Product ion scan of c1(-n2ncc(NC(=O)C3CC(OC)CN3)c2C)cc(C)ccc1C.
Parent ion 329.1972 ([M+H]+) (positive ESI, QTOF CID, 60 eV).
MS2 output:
(68.0503, 100) [C4H6N+] (79.0554, 16) (80.0498, 35) [C5H6N+] (96.0574, 25) [C4H6N3+] (100.0763, 59) [C5H10NO+] (105.0704, 58) [C8H9+] (121.0854, 22) (132.0810, 34) (143.0807, 29) [C6H11N2O2+] (145.0768, 26) (146.0961, 29) (154.0667, 30) [C11H8N+] (158.0961, 52) (170.0846, 25) [C11H10N2+] (183.0928, 26) [C12H11N2+] (185.1074, 20) [C12H13N2+]
